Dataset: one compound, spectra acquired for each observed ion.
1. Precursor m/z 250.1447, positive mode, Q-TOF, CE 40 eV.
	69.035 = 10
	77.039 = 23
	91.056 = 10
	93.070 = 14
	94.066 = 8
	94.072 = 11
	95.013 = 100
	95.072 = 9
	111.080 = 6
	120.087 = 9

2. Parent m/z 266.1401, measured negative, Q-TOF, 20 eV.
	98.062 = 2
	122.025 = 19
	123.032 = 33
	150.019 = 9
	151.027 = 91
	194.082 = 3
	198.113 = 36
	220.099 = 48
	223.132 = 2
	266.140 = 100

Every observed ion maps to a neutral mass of 267.1480 from 250.1447 as [M+H-H2O]+; 267.1474 from 266.1401 as [M-H]-.
FORMULA	C14H21NO4
FRAGMENTS	from the [M+H-H2O]+ precursor, 95.013 C5H3O2+; 93.070 C7H9+; 91.056 C7H7+; 77.039 C6H5+; 69.035 C4H5O+
SMILES	CCOC1CC(O)(CNC(=O)c2ccoc2)C1(C)C
